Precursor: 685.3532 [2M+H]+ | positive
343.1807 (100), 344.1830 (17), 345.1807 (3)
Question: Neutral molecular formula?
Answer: C15H26N4O3S
Question: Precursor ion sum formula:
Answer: C30H53N8O6S2+
Question: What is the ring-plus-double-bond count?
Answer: 5
Question: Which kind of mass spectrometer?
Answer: Bruker timsTOF Pro 2
Question: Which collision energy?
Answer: 40 eV
Question: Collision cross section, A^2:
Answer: 258.8
